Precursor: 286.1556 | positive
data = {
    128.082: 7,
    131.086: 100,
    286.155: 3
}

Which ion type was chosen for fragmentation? [M+H]+
Mass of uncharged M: 285.1477
Identify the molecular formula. C16H19N3O2
Which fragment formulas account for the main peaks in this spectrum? 131.086 C10H11+, 128.082 C5H10N3O+
Rings/DBs: 9
Assigned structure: Cc1noc(C(C)NC(=O)C2CCCc3ccccc32)n1
Which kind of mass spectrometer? Bruker timsTOF Pro 2
CE: 20 eV
Collision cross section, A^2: 165.1
